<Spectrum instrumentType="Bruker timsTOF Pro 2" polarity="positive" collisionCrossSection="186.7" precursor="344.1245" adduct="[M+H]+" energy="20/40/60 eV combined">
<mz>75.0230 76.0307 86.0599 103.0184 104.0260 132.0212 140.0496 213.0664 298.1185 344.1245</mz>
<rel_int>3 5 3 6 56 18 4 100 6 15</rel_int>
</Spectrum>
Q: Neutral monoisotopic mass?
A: 343.1168
Q: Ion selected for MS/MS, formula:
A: C17H18N3O5+
Q: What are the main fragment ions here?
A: 298.1185 C16H16N3O3+; 213.0664 C12H9N2O2+; 140.0496 C10H6N+; 103.0184 C7H3O+; 76.0307 C6H4+
Q: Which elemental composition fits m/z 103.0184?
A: C7H3O+
Q: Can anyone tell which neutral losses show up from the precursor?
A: CH2O2 (formic acid (or H2O + CO)) to 298.1185
Q: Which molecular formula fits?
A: C17H17N3O5
Q: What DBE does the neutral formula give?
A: 11
Q: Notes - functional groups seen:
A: carboxylic acid; amide; benzene ring; morpholine
Q: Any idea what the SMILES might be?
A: C1(c2noc(-c3ccc(C(=O)N4CCOC(C(=O)O)C4)cc3)n2)CC1
Q: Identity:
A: 4-[4-(3-cyclopropyl-1,2,4-oxadiazol-5-yl)benzoyl]morpholine-2-carboxylic acid
